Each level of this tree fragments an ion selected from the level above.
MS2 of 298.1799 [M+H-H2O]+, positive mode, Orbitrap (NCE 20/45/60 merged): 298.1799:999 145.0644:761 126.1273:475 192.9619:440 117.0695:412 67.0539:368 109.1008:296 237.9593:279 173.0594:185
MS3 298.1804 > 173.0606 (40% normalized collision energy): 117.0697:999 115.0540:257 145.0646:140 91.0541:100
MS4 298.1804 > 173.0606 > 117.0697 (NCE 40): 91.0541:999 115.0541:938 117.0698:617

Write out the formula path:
C19H24NO2+ -(C8H15N)-> C11H9O2+ -(C2O2)-> C9H9+
formula: C19H25NO3
class: Phenylpropanoids and polyketides > Phenylpropanoic acids
name: Mitiglinide
smiles: O=C(O)C(CC(=O)N1CC2CCCCC2C1)Cc1ccccc1
